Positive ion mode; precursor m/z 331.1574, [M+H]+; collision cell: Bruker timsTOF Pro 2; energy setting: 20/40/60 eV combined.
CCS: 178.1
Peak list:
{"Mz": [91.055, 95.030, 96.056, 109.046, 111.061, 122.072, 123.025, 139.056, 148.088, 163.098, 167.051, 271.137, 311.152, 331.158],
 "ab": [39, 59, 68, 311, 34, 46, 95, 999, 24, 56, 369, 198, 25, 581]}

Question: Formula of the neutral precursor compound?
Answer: C17H19FN4O2
Question: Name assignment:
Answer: methyl 2-(4-fluorophenyl)-2-[4-(pyrazin-2-yl)piperazin-1-yl]acetate
Question: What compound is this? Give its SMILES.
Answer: COC(=O)C(c1ccc(F)cc1)N1CCN(c2cnccn2)CC1
